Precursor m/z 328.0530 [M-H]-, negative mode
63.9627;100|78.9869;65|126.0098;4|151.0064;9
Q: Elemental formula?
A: C13H16ClN3O3S
Q: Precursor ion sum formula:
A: C13H15ClN3O3S-
Q: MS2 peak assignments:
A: 151.0064 C7H4ClN2-, 78.9869 CH3O2S-, 63.9627 O2S-
Q: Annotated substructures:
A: amide; sulfone; pyridine; imidazole; aryl chloride
Q: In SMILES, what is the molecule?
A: CC(C)NC(=O)CS(=O)(=O)Cc1cn2cc(Cl)ccc2n1
Q: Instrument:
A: Bruker timsTOF Pro 2
Q: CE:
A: 60 eV
Q: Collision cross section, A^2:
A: 173.6
